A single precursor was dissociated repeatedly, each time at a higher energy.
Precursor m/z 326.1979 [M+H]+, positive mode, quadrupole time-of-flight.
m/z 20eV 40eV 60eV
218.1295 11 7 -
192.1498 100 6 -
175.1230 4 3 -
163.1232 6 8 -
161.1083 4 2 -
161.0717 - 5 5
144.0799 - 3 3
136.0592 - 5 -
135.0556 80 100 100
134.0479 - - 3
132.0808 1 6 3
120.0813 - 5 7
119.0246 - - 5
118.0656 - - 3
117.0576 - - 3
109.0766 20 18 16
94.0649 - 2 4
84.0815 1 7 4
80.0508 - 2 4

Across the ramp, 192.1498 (C11H18N3+) is the base peak at the low end and 135.0556 (C7H7N2O+) at the high end.
Formula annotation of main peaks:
218.1295 C12H16N3O+, 192.1498 C11H18N3+, 135.0556 C7H7N2O+, 109.0766 C6H9N2+
MolecularFormula:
C18H23N5O
Translate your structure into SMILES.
Cc1cc(NC(=O)NCC2CCN(C)C2c2cccnc2)ccn1
Known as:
3-{[(2R,3S)-1-methyl-2-(pyridin-3-yl)pyrrolidin-3-yl]methyl}-1-(2-methylpyridin-4-yl)urea
